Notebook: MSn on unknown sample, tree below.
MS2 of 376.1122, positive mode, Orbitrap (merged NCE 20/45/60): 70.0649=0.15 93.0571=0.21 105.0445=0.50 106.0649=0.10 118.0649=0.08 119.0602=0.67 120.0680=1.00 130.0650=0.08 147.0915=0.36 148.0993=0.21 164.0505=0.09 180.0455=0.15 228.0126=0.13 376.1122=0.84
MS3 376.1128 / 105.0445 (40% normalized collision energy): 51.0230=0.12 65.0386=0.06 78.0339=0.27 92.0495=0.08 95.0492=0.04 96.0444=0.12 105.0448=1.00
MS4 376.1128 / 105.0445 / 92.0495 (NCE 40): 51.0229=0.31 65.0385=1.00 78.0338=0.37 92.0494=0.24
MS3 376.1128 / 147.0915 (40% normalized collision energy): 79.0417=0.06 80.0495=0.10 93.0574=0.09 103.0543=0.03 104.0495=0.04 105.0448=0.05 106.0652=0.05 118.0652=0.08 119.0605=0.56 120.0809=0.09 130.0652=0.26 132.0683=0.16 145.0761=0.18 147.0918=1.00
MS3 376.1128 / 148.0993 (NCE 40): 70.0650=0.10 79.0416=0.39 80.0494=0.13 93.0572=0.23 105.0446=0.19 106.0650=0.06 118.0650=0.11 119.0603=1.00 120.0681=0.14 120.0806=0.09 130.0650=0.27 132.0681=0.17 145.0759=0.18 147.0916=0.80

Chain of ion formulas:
C18H19FN3O3S+, minus C12H14FNO3S gives C6H5N2+
C18H19FN3O3S+, minus C9H8FNO3S gives C9H11N2+
C18H19FN3O3S+, minus C9H7FNO3S gives C9H12N2+
{"adduct": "[M+H]+", "formula": "C18H18FN3O3S", "smiles": "O=C1CCc2cc(S(=O)(=O)N3CCCC3c3cccnc3)c(F)cc2N1"}
